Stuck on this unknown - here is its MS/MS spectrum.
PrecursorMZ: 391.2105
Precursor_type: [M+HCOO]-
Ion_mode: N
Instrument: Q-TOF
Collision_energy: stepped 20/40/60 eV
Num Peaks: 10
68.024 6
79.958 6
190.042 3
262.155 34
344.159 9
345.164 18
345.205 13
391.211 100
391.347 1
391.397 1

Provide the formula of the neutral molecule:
C17H26N6O2
Q: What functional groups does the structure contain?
amide, alcohol, piperidine, pyrazole
What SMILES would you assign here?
Cc1c(C(=O)N2CCCC(O)(Cn3ccnn3)C2)cnn1CC(C)C
